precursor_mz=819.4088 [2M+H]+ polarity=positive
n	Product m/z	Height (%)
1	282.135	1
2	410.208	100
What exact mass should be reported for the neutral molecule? 409.2002. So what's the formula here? C23H27N3O4. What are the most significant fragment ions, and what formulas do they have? 410.208 C23H28N3O4+. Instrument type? Bruker timsTOF Pro 2. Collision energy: stepped 20/40/60 eV. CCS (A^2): 280.6.
